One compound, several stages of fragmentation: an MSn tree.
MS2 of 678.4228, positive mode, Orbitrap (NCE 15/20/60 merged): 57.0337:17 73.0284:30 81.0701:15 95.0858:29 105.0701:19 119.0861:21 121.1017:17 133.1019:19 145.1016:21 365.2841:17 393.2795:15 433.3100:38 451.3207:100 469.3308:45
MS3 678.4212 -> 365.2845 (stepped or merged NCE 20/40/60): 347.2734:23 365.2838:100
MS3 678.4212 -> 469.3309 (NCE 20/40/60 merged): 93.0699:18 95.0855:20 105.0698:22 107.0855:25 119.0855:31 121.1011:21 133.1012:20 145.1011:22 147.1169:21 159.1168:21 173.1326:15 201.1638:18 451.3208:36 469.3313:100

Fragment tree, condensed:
C37H60NO10+ -(C11H23NO9)-> C26H37O+
C37H60NO10+ -(C7H15NO6)-> C30H45O4+
Question: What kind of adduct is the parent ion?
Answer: [M+NH4]+
Question: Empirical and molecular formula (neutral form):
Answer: C37H56O10
Question: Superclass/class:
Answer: Cycloartanols and derivatives
Question: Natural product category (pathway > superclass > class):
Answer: Terpenoids; Triterpenoids
Question: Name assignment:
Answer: 26-Deoxyactein
Question: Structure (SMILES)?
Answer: CC(=O)OC1CC23CC24CCC(OC2OCC(O)C(O)C2O)C(C)(C)C4CCC3C2(C)CC3OC4(CC(C)C3C12C)OCC1(C)OC14
